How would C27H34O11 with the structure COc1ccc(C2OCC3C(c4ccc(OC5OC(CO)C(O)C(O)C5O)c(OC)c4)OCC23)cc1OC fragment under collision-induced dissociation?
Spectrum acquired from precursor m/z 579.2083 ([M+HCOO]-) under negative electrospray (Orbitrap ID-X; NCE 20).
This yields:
[371.1478]=999 "C21H23O6-" | [207.0498]=55 | [161.0451]=109 "C6H9O5-" | [113.0239]=24 "C5H5O3-" | [101.0239]=26 "C4H5O3-" | [71.0135]=22 "C3H3O2-" | [44.9978]=771 "CHO2-"
